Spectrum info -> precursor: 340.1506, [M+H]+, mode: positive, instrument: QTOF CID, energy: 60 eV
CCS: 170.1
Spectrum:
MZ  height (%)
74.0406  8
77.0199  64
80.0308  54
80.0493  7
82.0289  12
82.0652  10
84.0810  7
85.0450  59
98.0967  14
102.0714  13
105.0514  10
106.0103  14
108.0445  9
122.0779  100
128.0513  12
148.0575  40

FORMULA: C13H23F2N3O3S
NAME: (2S)-2-(difluoromethyl)-N-[(1-methanesulfonylpiperidin-4-yl)methyl]pyrrolidine-1-carboxamide
SMILES: CS(=O)(=O)N1CCC(CNC(=O)N2CCCC2C(F)F)CC1
